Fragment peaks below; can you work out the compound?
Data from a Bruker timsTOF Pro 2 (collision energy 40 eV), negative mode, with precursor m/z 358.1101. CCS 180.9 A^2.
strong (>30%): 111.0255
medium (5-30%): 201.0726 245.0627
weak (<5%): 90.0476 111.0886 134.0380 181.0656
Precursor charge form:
[M-H]-
Precursor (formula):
C19H17FNO5-
Q: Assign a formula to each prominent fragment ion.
201.0726 C13H10FO-; 111.0255 C6H4FO-
m/z 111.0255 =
C6H4FO-
State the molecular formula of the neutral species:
C19H18FNO5
Suggested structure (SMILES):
O=C(O)C1COCCN1C(=O)c1cccc(COc2cccc(F)c2)c1
